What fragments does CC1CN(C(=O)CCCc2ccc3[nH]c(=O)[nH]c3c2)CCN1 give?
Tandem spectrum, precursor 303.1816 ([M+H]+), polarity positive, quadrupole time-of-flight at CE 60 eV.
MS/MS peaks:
147.056[100.0%] (C8H7N2O+);
101.107[13.0%] (C5H13N2+);
161.071[12.8%] (C9H9N2O+);
143.073[10.4%];
84.081[7.9%] (C5H10N+);
130.065[7.6%];
134.048[6.5%] (C7H6N2O+);
115.055[6.5%];
92.050[6.3%] (C6H6N+);
133.077[6.3%] (C8H9N2+);
160.064[4.9%] (C9H8N2O+);
157.077[4.7%] (C10H9N2+);
185.070[4.7%] (C11H9N2O+);
132.070[4.2%] (C8H8N2+);
106.065[4.1%] (C7H8N+);
116.050[3.1%];
118.065[2.9%];
143.060[2.8%] (C9H7N2+);
119.061[2.8%] (C7H7N2+);
77.039[2.8%] (C6H5+)
